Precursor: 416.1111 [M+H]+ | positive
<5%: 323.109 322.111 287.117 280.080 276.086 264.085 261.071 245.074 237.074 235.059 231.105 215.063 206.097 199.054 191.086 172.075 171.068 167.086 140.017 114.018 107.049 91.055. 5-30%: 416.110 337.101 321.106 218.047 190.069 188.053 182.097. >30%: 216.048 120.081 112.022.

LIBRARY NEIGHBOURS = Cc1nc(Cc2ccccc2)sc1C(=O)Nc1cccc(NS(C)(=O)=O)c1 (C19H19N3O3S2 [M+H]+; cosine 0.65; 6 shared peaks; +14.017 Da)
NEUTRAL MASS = 415.1024
CANDIDATE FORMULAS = C13H18F4N5O4P (+1.4 ppm), C20H21N3O3S2 (+3.3 ppm), C19H20F3NO4S (-6.5 ppm), C18H20F3N3OS2 (+9.2 ppm); 208 CHNOPSFCl formulas within 10 ppm
FORMULA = C20H21N3O3S2
FRAGMENTS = 322.111 C19H18N2OS+, 321.106 C19H17N2OS+, 216.048 C12H10NOS+, 190.069 C11H12NS+, 188.053 C11H10NS+, 112.022 C5H6NS+
SMILES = CNS(=O)(=O)c1ccc(CNC(=O)c2sc(Cc3ccccc3)nc2C)cc1
INSTRUMENT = Bruker timsTOF Pro 2
COLLISION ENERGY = 40 eV
CCS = 196.8
